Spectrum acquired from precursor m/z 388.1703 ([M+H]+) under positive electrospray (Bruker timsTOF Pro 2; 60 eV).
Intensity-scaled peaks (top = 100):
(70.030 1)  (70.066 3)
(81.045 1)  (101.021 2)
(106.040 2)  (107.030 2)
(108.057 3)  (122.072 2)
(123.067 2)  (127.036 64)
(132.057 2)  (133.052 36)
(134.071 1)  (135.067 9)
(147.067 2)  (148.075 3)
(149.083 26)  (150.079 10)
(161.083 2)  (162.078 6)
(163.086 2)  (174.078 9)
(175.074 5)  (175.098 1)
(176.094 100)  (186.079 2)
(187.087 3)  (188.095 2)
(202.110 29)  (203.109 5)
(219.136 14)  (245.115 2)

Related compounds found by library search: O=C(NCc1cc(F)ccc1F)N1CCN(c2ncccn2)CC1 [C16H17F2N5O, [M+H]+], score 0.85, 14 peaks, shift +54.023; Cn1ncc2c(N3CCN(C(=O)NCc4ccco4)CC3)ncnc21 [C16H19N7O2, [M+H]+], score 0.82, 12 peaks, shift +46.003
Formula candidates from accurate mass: C15H20F3N7O2 (-0.1 ppm), C13H31ClN5O2PS (+1.5 ppm), C18H19F2N7O (+2.9 ppm), C25H25NOS (-6.9 ppm), C19H24F3NO4 (-7.0 ppm); 93 CHNOPSFCl formulas within 10 ppm
Candidate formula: C18H19F2N7O
Can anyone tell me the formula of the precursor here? C18H20F2N7O+
Annotate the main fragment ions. 187.087 C11H11N2O+; 162.078 C7H8N5+
Count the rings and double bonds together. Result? 12
Report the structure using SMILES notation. Cn1ncc2c(N3CCN(C(=O)NCc4ccc(F)cc4F)CC3)ncnc21
